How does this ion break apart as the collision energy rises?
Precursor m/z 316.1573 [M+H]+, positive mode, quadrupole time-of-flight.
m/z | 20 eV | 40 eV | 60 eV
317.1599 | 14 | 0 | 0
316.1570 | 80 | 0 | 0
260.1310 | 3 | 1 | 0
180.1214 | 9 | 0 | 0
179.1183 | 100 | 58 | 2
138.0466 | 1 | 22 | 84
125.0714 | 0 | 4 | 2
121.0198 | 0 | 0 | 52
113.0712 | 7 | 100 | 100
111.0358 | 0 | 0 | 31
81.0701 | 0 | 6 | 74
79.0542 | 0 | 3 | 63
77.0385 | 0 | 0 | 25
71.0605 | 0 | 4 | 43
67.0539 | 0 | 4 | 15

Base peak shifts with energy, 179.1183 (C10H15N2O+) first, then 113.0712 (C5H9N2O+) at the top of the ramp.
Question: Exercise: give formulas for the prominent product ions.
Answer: 179.1183 C10H15N2O+, 138.0466 C6H5FN3+, 121.0198 C6H2FN2+, 113.0712 C5H9N2O+, 111.0358 C5H4FN2+, 81.0701 C6H9+, 79.0542 C6H7+, 77.0385 C6H5+
Question: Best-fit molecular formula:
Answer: C16H18FN5O
Question: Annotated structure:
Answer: CCc1nnc(CC2CCC(Nc3ncc(C#N)cc3F)C2)o1
